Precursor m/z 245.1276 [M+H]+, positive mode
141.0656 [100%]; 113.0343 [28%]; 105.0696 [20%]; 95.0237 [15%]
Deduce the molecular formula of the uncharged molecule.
C14H16N2O2
What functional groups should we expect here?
ester; benzene ring; imidazole
What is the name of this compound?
Etomidate
Elucidated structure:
CCOC(=O)c1cncn1C(C)c1ccccc1
Instrument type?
Orbitrap ID-X
Which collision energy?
NCE 20
